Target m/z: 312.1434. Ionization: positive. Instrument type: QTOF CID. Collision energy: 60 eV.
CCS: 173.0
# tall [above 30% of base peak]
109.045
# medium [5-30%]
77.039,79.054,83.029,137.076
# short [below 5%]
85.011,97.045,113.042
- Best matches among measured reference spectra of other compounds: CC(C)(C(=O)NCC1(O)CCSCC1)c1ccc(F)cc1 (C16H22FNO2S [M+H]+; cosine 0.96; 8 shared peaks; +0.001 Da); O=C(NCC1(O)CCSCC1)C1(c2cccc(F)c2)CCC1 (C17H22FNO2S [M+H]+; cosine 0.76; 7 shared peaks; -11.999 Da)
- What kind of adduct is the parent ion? [M+H]+
- Possible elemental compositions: C16H22FNO2S (+1.9 ppm), C13H21ClF3N3 (-4.8 ppm), C13H24Cl2FN3 (+9.6 ppm); 27 CHNOPSFCl formulas within 10 ppm
- what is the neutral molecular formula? C16H22FNO2S
- Annotate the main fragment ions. 137.076 C9H10F+; 113.042 C6H9S+; 109.045 C7H6F+; 97.045 C6H6F+; 85.011 C4H5S+; 79.054 C6H7+; 77.039 C6H5+
- Any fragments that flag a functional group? 109.045 = fluorobenzyl; 77.039 = phenyl
- Which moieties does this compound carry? amide; alcohol; thioether; benzene ring; aryl fluoride
- Molecular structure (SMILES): CC(C)(C(=O)NCC1(O)CCSCC1)c1cccc(F)c1
- Compound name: 2-(3-fluorophenyl)-N-[(4-hydroxythian-4-yl)methyl]-2-methylpropanamide
